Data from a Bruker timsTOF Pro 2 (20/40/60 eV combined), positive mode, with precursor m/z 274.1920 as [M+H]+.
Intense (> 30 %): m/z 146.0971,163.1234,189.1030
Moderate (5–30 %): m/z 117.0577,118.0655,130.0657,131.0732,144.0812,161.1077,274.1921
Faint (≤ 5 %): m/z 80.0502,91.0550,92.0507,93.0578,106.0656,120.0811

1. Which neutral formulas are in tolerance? C13H24FN3O2 (-1.9 ppm), C16H23N3O (+2.2 ppm), C15H28ClNO (-4.5 ppm), C11H23F4N3 (+7.0 ppm), C9H20FN9 (+7.9 ppm); 6 CHNOPSFCl formulas within 10 ppm
2. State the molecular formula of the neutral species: C16H23N3O
3. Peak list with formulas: 189.1030 C11H13N2O+; 163.1234 C10H15N2+; 146.0971 C10H12N+; 131.0732 C9H9N+; 117.0577 C8H7N+
4. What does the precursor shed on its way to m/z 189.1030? C5H11N
5. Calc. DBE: 7
6. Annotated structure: O=C(NC1CCCC1)N1CCC(c2ccccn2)CC1
